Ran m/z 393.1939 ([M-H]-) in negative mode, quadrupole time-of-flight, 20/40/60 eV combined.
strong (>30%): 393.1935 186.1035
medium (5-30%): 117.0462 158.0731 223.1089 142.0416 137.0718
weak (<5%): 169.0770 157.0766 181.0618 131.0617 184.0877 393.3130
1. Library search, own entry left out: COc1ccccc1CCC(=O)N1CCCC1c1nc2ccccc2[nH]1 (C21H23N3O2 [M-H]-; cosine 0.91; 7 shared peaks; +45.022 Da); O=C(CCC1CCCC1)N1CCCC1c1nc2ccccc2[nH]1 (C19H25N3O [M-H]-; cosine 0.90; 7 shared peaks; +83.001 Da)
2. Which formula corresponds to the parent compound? C22H26N4O3
3. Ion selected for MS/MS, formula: C22H25N4O3-
4. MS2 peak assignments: 223.1089 C11H15N2O3-; 186.1035 C11H12N3-; 169.0770 C11H9N2-; 158.0731 C9H8N3-; 157.0766 C10H9N2-; 142.0416 C8H4N3-; 137.0718 C7H9N2O-; 117.0462 C7H5N2-
5. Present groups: ester; amide; benzene ring; pyrrolidine; imidazole
6. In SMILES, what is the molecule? Cc1[nH]c(C(=O)N2CCCC2c2nc3ccccc3[nH]2)c(C)c1C(=O)OC(C)C
